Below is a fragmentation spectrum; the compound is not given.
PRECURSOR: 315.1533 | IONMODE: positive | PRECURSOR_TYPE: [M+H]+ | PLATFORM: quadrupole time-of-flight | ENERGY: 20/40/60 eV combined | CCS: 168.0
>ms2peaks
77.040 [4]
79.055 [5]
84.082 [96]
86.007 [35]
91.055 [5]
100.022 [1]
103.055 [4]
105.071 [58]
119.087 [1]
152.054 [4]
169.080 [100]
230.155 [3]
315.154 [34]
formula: C18H22N2OS
smiles: CC(CC(=O)N1CCCCC1c1nccs1)c1ccccc1
